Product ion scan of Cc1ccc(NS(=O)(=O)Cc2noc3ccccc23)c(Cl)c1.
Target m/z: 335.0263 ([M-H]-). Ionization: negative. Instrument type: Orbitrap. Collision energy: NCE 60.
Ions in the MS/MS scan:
118.029   100 C7H4NO-; 140.027   79 C7H7ClN-; 139.019   54; 104.050   7 C7H6N-; 90.034   5 C6H4N-; 103.042   5 C7H5N-; 102.034   3 C7H4N-; 41.998   3; 50.003   3; 131.037   3; 130.029   3 C8H4NO-; 93.034   2
